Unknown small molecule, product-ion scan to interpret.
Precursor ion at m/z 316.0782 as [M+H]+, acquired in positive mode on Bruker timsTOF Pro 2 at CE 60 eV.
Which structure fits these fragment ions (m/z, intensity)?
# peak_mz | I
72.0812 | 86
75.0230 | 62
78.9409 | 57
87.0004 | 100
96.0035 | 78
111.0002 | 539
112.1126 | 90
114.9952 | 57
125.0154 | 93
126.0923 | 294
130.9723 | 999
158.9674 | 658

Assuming [M+H]+, subtracting the adduct gives 316.0782 - 1.0073 = 315.0709 Da for the neutral.
Q: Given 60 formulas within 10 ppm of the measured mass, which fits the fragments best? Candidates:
C10H19FNO5PS +1.2 ppm, 95%
C9H15F2N3O5S +2.8 ppm, 58%
C12H15ClFN5S -3.6 ppm, 69%
C14H18ClNO3S +4.2 ppm, 97%
C13H18NO4PS +4.8 ppm, 97%
Fragment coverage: C14H18ClNO3S equals C13H18NO4PS. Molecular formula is C14H18ClNO3S (+4.2 ppm, RDBE 6).
Fragments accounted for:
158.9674 C6H4ClOS+, loss of C8H15NO2
130.9723 C5H4ClS+, loss of C9H15NO3
126.0923 C7H12NO+, loss of C7H7ClO2S
125.0154 C7H6Cl+, loss of C7H13NO3S; chlorobenzyl
111.0002 C6H4Cl+, loss of C8H15NO3S
Assign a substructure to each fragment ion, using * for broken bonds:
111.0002 *c1ccc(Cl)cc1
Candidate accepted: C=C(C)CNC(=O)C(C)(C)S(=O)(=O)c1ccc(Cl)cc1, C14H18ClNO3S.
